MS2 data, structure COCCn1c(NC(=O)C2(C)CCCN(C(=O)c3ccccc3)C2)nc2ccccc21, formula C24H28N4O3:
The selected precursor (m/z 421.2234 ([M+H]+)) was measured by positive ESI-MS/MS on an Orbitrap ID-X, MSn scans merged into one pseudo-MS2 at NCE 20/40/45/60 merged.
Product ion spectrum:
x=51.023 y=78, x=77.039 y=65, x=95.049 y=100, x=105.033 y=99, x=105.045 y=15, x=202.123 y=23, x=204.113 y=21, x=218.093 y=25
